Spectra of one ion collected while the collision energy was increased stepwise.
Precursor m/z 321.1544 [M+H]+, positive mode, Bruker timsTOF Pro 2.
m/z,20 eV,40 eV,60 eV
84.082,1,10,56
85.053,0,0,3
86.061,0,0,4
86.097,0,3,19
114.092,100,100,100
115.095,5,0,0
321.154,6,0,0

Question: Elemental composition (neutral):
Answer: C13H19F3N4O2
Question: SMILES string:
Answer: CCN1CCOCC1CC(=O)Nc1ccn(CC(F)(F)F)n1
